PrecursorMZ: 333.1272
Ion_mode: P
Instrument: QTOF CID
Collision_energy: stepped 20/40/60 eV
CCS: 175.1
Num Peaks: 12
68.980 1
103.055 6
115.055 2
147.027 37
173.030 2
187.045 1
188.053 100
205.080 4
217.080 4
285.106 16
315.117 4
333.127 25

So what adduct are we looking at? [M+H]+
Which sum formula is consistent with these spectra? C17H20N2O3S
SMILES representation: Cc1nc(-c2cccc(CNC(=O)C3(O)CCOCC3)c2)cs1
Compound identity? 4-hydroxy-N-{[3-(2-methyl-1,3-thiazol-4-yl)phenyl]methyl}oxane-4-carboxamide
